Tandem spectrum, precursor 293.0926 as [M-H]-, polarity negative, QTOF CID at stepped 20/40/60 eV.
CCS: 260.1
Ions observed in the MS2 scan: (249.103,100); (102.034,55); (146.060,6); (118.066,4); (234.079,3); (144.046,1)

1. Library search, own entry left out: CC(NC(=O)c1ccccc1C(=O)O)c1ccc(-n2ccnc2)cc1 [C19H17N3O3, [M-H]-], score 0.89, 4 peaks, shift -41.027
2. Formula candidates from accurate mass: C17H14N2O3 (-1.9 ppm), C12H14F4N2O2 (+2.5 ppm), C10H14N8OS (-4.3 ppm), C10H20ClN4O2P (-4.6 ppm), C10H19FN4OS2 (+4.9 ppm); 38 CHNOPSFCl formulas within 10 ppm
3. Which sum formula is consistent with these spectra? C17H14N2O3
4. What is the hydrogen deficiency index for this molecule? 12
5. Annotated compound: 2-[(3-cyanophenyl)formamido]-2-phenylpropanoic acid
6. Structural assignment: CC(NC(=O)c1cccc(C#N)c1)(C(=O)O)c1ccccc1
